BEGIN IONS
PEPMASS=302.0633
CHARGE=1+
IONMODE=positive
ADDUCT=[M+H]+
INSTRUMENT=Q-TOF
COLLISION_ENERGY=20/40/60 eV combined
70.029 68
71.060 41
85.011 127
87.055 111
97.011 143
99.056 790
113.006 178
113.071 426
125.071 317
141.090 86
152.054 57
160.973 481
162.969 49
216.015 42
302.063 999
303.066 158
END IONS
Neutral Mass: 301.0555
Fragments: 160.973 C5H5O2S2+, 113.071 C5H9N2O+, 99.056 C4H7N2O+
Formula: C11H15N3O3S2
Groups: sulfonamide; urea; thiophene
Smiles: Cc1ccsc1S(=O)(=O)N1CC(N2CCNC2=O)C1
Name: 1-{1-[(3-methylthiophen-2-yl)sulfonyl]azetidin-3-yl}imidazolidin-2-one
